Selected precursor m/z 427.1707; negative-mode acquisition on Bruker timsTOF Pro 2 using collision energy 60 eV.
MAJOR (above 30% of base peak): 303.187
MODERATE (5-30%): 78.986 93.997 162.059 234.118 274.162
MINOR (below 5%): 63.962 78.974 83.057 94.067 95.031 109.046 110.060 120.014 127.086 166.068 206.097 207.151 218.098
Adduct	[M+HCOO]-
Neutral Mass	382.1726
Formula	C19H27FN2O3S
Fragments	303.187 C18H24FN2O-, 274.162 C17H21FNO-, 218.098 C13H13FNO-, 162.059 C6H12NO2S-, 93.997 CH4NO2S-, 78.986 CH3O2S-, 78.974 HNO2S-, 63.962 O2S-
Groups	amide, sulfonamide, benzene ring, piperidine, aryl fluoride
Smiles	CS(=O)(=O)N1CCCC(C(=O)NC(c2ccc(F)cc2)C2CCCC2)C1
